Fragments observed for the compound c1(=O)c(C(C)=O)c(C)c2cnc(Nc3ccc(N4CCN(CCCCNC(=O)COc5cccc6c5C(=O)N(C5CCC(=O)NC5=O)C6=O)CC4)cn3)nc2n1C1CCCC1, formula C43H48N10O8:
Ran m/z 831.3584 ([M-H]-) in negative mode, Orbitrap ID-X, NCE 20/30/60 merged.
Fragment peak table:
abundant [over 30%]:
176.0351, 273.0508
less abundant [5 to 30%]:
147.0084, 162.0195, 188.0349, 202.0144, 202.0508, 230.0453, 730.3456, 788.3496, 831.3587
low abundance [up to 5%]:
174.0201, 186.0560, 321.1089
